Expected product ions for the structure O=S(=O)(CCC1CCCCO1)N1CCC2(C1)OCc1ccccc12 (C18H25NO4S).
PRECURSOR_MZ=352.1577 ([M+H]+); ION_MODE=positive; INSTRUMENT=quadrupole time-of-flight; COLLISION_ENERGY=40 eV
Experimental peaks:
67.055 21 C5H7+
93.070 54 C7H9+
95.086 999 C7H11+
111.081 23 C7H11O+
113.097 34 C7H13O+
131.086 21 C10H11+
158.097 74 C11H12N+
176.108 66 C11H14NO+
177.059 86 C7H13O3S+
